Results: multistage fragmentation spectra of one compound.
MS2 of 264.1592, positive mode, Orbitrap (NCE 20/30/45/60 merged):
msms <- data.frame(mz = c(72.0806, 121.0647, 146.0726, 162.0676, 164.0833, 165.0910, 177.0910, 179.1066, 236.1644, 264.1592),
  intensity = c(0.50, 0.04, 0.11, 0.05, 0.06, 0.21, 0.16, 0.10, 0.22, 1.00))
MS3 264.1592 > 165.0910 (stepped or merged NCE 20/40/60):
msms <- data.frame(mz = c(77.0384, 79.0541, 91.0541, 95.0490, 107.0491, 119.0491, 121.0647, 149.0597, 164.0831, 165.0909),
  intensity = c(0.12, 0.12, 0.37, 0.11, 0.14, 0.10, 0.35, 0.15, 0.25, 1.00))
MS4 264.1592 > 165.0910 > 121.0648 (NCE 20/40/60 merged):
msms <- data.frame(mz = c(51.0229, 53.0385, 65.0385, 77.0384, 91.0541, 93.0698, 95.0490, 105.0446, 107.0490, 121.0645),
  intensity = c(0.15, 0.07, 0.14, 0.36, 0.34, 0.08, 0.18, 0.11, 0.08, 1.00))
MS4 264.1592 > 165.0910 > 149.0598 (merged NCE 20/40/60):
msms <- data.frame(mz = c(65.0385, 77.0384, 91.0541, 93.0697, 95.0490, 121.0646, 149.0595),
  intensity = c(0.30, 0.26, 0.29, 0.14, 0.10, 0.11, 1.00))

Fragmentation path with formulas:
C15H22NO3+ -(C5H9NO)-> C10H13O2+ -(C2H4O)-> C8H9O+
C15H22NO3+ -(C5H9NO)-> C10H13O2+ -(CH4)-> C9H9O2+
ADDUCT	[M+H]+
FORMULA	C15H21NO3
NAME	N-Propyl-7,8-dimethoxy-1,3,4,5-tetrahydro-2H-3-benzazepin-2-one
SMILES	c12cc(OC)c(OC)cc1CC(=O)N(CCC)CC2
